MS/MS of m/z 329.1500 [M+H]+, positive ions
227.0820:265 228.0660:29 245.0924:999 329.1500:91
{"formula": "C18H20N2O4", "fragments": "245.0924 C13H13N2O3+, 227.0820 C13H11N2O2+", "smiles": "CC(C)CC(=O)n1cc(C(N)=O)c(=O)cc1C(O)c1ccccc1", "instrument": "Orbitrap ID-X", "collision_energy": "NCE 15%"}
